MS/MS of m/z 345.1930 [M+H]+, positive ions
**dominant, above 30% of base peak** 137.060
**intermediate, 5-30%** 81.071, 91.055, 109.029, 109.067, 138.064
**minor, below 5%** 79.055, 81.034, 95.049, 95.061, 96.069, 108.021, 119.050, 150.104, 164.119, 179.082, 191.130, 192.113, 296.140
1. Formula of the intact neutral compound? C18H24N4O3
2. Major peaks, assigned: 137.060 C8H9O2+; 109.067 C7H9O+; 109.029 C6H5O2+; 91.055 C7H7+; 81.071 C6H9+
3. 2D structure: CCCc1occc1C(=O)NC1CCC(=O)N(C)C1c1ccnn1C
4. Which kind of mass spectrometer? Bruker timsTOF Pro 2
5. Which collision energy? 40 eV
6. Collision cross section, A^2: 184.7
